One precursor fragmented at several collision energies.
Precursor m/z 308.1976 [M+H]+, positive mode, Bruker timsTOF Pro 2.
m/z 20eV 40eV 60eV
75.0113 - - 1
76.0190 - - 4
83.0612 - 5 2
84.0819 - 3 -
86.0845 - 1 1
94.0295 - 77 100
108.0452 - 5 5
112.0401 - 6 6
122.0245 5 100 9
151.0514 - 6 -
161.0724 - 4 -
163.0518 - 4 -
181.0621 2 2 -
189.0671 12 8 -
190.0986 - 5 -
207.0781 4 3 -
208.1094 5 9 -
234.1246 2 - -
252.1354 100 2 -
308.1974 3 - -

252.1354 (C12H18N3O3+) rules the low-energy spectrum, and 94.0295 (C5H4NO+) rules the high-energy one.
{"fragments": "252.1354 C12H18N3O3+; 189.0671 C10H9N2O2+; 122.0245 C6H4NO2+; 94.0295 C5H4NO+", "formula": "C16H25N3O3", "smiles": "CN(C)C1CN(C(=O)c2ccc(OC(C)(C)C)cn2)CC1O"}
